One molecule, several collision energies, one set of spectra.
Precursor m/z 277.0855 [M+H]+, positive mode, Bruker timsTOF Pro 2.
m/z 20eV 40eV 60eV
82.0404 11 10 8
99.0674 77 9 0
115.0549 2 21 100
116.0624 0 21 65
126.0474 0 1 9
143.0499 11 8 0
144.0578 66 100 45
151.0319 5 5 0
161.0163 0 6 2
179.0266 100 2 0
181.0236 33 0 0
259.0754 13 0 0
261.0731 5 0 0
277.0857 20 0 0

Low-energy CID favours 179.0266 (C10H8ClO+), whereas high-energy CID favours 115.0549 (C9H7+).
Dominant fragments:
259.0754 C13H12ClN4+, 179.0266 C10H8ClO+, 143.0499 C10H7O+, 116.0624 C9H8+, 115.0549 C9H7+, 99.0674 C3H7N4+, 82.0404 C3H4N3+
Suggest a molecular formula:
C13H13ClN4O
Output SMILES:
O=C(NCc1nnc[nH]1)C1CC1c1ccc(Cl)cc1
Common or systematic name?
2-(4-chlorophenyl)-N-[(4H-1,2,4-triazol-3-yl)methyl]cyclopropane-1-carboxamide
